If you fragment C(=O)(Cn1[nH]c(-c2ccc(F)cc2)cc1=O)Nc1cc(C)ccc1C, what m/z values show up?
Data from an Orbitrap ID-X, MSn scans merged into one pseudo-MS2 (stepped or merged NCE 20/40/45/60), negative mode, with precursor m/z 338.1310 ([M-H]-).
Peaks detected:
40.0191   3.4 C2H2N- | 41.0031   46.3 C2HO- | 41.9983   11.0 CNO- | 65.9985   4.4 C3NO- | 96.0088   20.7 | 100.0194   2.4 | 120.0819   74.5 C8H10N- | 148.0770   2.6 C9H10NO- | 162.0358   5.1 C9H5FNO- | 175.0877   31.2 C10H11N2O- | 176.0391   19.6 C9H5FN2O- | 189.0466   100.0 C10H6FN2O- | 191.0624   83.4 C10H8FN2O- | 217.0411   7.8 | 338.1309   75.9 C19H17FN3O2-.
